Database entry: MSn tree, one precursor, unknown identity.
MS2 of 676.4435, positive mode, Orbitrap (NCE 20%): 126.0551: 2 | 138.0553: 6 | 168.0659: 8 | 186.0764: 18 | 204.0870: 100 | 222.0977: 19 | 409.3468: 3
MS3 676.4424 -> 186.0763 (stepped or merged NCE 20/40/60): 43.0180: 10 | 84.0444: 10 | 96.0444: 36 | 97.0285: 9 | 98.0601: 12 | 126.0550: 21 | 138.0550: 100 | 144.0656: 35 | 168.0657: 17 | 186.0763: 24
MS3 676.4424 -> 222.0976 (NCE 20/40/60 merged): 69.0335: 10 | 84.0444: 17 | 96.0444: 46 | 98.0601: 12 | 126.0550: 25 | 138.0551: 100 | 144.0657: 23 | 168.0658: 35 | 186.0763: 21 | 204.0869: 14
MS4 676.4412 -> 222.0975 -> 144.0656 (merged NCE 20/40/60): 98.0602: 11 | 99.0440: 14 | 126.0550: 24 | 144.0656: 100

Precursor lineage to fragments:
C38H62NO9+ -(C30H50O5)-> C8H12NO4+
C38H62NO9+ -(C30H46O3)-> C8H16NO6+ -(C2H6O3)-> C6H10NO3+
1. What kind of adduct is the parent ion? [M+H]+
2. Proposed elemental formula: C38H61NO9
3. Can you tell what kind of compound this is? Prenol lipids / Terpene glycosides
4. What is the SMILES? CC(=O)NC1C(OC2CCC3(C)C(CCC4(C)C3CC=C3C5CC(C)(C)CCC5(C(=O)O)C(O)CC34C)C2(C)C)OC(CO)C(O)C1O
5. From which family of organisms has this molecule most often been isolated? Fabaceae
